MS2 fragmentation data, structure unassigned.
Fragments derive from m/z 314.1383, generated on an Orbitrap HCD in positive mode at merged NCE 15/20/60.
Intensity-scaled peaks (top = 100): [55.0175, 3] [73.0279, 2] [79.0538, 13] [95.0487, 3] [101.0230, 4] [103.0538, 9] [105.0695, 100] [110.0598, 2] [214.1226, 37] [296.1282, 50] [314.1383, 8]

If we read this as [M+H]+, the neutral should be 314.1383 - 1.0073 = 313.1310 Da.
5 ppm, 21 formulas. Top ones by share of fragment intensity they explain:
C16H21F2NOS -0.5 ppm, 99%
C18H19NO4 -1.2 ppm, 100%
C15H20FNO5 -4.9 ppm, 83%
Equal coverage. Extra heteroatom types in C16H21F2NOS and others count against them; C18H19NO4 stands (-1.2 ppm, RDBE 10).
Annotated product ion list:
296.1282 C18H18NO3+, loss of water (H2O)
214.1226 C14H16NO+, loss of C4H4O3
105.0695 C8H9+, loss of C10H11NO4
103.0538 C8H7+, loss of C10H13NO4
101.0230 C4H5O3+, loss of C14H15NO
79.0538 C6H7+, loss of C12H13NO4
Explained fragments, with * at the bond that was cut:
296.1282 *C(=O)CCC(=O)Nc1cccc(OCCc2ccccc2)c1
214.1226 *Nc1cccc(OCCc2ccccc2)c1
105.0695 *CCc1ccccc1
103.0538 *CCc1ccccc1
This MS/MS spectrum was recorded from O=C(O)CCC(=O)Nc1cccc(OCCc2ccccc2)c1, which has the formula C18H19NO4.
